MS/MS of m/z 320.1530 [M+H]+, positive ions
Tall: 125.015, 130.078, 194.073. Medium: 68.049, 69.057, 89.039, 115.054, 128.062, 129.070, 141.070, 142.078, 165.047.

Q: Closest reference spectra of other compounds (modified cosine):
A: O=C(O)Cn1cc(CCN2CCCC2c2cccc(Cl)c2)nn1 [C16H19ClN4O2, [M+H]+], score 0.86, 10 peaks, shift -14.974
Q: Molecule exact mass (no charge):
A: 319.1451
Q: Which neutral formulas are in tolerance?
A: C12H19F2N5O3 (+0.4 ppm), C13H23FN3O3P (-1.2 ppm), C17H22ClN3O (+1.8 ppm), C7H20ClF2N9O (+3.1 ppm); 17 CHNOPSFCl formulas within 5 ppm
Q: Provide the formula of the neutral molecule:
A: C17H22ClN3O
Q: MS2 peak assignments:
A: 194.073 C11H13ClN+; 130.078 C10H10+; 125.015 C7H6Cl+
Q: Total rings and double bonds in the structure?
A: 8
Q: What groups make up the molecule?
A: tertiary amine, benzene ring, pyrrolidine, aryl chloride
Q: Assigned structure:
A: C(c1nnc(C(C)(C)C)o1)N1CCCC1c1ccccc1Cl
Q: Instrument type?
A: Orbitrap ID-X, MSn scans merged into one pseudo-MS2
Q: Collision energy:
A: merged NCE 20/30/40/60
